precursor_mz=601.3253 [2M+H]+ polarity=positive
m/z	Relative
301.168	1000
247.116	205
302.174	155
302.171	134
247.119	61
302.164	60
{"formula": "C16H20N4O2", "groups": "amide; benzene ring", "name": "2-(cyclopropylmethoxy)-N-[3-(4,5-dimethyl-4H-1,2,4-triazol-3-yl)phenyl]acetamide", "smiles": "Cc1nnc(-c2cccc(NC(=O)COCC3CC3)c2)n1C", "instrument": "Bruker timsTOF Pro 2", "collision_energy": "40 eV", "ccs": "251.8"}
